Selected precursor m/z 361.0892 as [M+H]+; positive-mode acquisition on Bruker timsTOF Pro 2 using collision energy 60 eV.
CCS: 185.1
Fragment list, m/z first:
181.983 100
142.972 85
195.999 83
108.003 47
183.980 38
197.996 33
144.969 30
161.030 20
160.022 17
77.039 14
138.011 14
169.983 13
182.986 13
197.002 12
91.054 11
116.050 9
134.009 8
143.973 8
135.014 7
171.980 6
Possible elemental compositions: C17H17ClN4OS (+2.1 ppm), C8H18F5N4O2PS (+3.1 ppm), C8H16F4N2O9 (+7.6 ppm), C10H16N8O3S2 (+9.0 ppm); 133 CHNOPSFCl formulas within 10 ppm
Top-ranked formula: C17H17ClN4OS
Main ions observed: 195.999 C9H7ClNS+; 181.983 C8H5ClNS+; 161.030 C9H7NS+
List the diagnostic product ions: 77.039 = phenyl
Deduced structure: C#CCCC1(CCNC(=O)CCc2nc3cc(Cl)ccc3s2)N=N1
